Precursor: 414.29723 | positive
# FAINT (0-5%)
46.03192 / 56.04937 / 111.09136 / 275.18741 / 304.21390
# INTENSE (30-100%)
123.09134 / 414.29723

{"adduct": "[M+H]+", "neutral_mass": "413.2903", "formula": "C22H35N7O", "fragments": "123.09134 C7H11N2+, 111.09136 C6H11N2+", "smiles": "CCCNc1cc(N2CCC(CCC(=O)NCc3c(C)nn(C)c3C)CC2)ncn1", "instrument": "Orbitrap ID-X", "collision_energy": "NCE 20/45/60 merged"}
